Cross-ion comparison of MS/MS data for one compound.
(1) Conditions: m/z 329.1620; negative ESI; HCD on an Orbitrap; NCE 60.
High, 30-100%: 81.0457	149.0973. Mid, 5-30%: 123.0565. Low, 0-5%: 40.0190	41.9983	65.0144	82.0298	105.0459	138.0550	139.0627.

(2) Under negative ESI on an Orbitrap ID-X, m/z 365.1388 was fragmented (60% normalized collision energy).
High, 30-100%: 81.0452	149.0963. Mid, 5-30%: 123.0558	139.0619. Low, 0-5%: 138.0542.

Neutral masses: 330.1693 from 329.1620 as [M-H]-, 330.1694 from 365.1388 as [M+Cl]-.
Q: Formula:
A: C17H22N4O3
Q: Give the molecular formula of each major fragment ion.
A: from the [M+Cl]- precursor, 139.0619 C5H7N4O-, 138.0542 C5H6N4O-, 81.0452 C4H5N2-
Q: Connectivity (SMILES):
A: Cc1ccc(C(C)C)c(OCC(=O)NNC(=O)c2cc(C)[nH]n2)c1
